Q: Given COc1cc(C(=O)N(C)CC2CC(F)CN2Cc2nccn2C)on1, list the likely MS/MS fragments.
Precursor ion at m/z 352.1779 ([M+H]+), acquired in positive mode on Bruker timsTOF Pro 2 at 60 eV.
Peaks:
{"peak_list": [[95.061, 100], [94.066, 9], [114.072, 7], [126.020, 7], [139.051, 5]]}
CCS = 177.2
